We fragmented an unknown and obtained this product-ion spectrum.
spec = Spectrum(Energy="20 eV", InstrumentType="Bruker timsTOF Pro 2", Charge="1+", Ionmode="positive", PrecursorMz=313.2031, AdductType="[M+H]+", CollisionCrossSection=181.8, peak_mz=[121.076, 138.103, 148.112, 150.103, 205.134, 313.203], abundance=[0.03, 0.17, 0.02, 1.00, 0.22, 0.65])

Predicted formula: C18H24N4O. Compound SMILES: N1(CC(=O)Nc2c(C)cc(C)cc2C)Cc2c[nH]nc2C(C)C1.
